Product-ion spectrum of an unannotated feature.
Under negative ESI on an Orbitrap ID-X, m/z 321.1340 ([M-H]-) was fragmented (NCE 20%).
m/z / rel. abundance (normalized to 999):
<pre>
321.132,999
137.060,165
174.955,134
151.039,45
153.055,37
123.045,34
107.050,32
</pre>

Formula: C17H22O6
Groups: ketone, phenol, alcohol, methoxy, benzene ring
Smiles: COC1(C)C(O)C(=O)C(C)=C(Oc2cc(C)cc(O)c2C)C1O
Name: 4,6-dihydroxy-3-(3-hydroxy-2,5-dimethylphenoxy)-5-methoxy-2,5-dimethylcyclohex-2-en-1-one
